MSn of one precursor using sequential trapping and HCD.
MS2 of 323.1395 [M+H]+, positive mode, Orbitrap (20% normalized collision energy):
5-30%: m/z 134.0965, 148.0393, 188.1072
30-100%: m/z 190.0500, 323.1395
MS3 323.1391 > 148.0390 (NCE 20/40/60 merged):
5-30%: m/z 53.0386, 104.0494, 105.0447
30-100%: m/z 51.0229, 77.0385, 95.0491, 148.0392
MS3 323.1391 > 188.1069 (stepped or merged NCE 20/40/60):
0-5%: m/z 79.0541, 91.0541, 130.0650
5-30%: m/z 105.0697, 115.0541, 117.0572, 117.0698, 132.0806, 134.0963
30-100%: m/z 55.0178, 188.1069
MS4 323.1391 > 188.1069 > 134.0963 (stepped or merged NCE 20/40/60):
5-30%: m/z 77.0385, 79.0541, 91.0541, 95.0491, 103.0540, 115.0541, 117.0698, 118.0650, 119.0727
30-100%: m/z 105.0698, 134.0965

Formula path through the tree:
C19H19N2O3+ -(C11H13NO)-> C8H6NO2+
C19H19N2O3+ -(C7H5NO2)-> C12H14NO+ -(C3H2O)-> C9H12N+
Deduce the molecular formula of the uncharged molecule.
C19H18N2O3
Which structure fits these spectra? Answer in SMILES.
O=C(CCn1c(=O)oc2ccccc21)N1CCc2ccccc2C1
